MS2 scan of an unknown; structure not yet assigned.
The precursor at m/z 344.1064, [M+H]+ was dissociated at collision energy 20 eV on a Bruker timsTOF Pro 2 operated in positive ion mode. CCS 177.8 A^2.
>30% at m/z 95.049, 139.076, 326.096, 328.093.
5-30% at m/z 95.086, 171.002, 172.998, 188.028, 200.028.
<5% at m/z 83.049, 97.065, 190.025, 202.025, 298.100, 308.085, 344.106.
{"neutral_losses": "H2O (water) to 326.096", "formula": "C16H19ClFNO4", "groups": "carboxylic acid, amide, benzene ring, aryl fluoride, aryl chloride", "smiles": "Cc1ccc(C(=O)NCC(C(=O)O)C2CCOCC2)c(F)c1Cl"}
